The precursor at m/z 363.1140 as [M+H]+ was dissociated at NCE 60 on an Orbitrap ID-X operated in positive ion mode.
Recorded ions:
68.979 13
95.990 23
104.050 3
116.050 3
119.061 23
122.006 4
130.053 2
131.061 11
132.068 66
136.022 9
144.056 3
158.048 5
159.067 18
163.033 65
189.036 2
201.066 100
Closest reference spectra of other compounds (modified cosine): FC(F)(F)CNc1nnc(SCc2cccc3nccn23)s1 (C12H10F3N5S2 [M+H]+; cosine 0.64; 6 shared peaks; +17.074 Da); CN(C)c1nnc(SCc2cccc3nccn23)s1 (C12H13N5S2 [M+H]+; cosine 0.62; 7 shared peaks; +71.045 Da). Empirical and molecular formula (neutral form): C17H14N8S. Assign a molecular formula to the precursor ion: C17H15N8S+. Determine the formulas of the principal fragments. 163.033 C8H7N2S+, 132.068 C8H8N2+, 131.061 C8H7N2+, 119.061 C7H7N2+, 116.050 C8H6N+. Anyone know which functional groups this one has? benzene ring, pyrazole. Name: c-Met inhibitor 1. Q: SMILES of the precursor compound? Cn1cc(-c2ccc3nnc(Sc4ccc5nn(C)cc5c4)n3n2)cn1.
